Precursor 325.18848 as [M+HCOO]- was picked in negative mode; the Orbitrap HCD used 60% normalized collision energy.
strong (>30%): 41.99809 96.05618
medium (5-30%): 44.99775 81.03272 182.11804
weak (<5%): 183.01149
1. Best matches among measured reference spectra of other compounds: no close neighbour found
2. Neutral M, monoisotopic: 280.1899
3. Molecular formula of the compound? C14H24N4O2
4. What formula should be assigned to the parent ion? C15H25N4O4-
5. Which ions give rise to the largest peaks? 182.11804 C10H16NO2-; 96.05618 C4H6N3-; 81.03272 C3H3N3-; 41.99809 CNO-
6. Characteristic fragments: 41.99809 = cyanate
7. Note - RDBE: 5
8. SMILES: Cn1nccc1NC(=O)NC(C)(CO)C1CCCCC1
